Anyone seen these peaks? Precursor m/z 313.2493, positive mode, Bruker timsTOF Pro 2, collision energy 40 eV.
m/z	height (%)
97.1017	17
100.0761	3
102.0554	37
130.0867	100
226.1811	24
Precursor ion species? [M+H]+
Give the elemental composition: C17H32N2O3
Name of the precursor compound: 2-[(3-methylcyclohexyl)oxy]-N-[4-(morpholin-4-yl)butan-2-yl]acetamide
Candidate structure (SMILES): C(CN1CCOCC1)C(C)NC(=O)COC1CCCC(C)C1
